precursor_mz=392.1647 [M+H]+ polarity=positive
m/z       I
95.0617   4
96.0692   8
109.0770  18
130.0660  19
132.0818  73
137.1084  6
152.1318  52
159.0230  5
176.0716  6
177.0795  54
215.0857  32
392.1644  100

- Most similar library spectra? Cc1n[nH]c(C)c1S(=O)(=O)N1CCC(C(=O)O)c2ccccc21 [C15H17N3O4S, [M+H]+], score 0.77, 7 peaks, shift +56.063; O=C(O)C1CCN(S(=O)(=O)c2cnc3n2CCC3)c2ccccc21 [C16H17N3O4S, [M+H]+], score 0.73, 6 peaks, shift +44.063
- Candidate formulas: C18H23FN5O2P (+0.2 ppm), C19H25N3O4S (+2.2 ppm), C12H25F3N5O4P (-5.6 ppm), C12H22FN9O3S (+6.1 ppm); 105 CHNOPSFCl formulas within 10 ppm
- Neutral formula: C19H25N3O4S
- Functional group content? carboxylic acid, aniline nitrogen, sulfonamide, benzene ring, pyrazole
- Molecular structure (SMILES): Cc1nn(CC(C)C)c(C)c1S(=O)(=O)N1CCC(C(=O)O)c2ccccc21
- Instrument: Bruker timsTOF Pro 2
- Which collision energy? 20/40/60 eV combined
- CCS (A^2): 183.9
